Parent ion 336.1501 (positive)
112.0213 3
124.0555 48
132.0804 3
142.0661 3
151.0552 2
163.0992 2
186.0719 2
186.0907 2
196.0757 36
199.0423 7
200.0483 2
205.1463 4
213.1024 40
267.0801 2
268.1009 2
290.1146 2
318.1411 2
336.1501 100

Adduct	[M+H]+
Neutral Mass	335.1434
Formula	C20H18FN3O
Groups	amide; benzene ring; pyridine; aryl fluoride
Smiles	O=C(NC(C)c1ncccc1F)c1cncc(-c2cccc(C)c2)c1
Instrument	Orbitrap ID-X
Collision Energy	NCE 20%
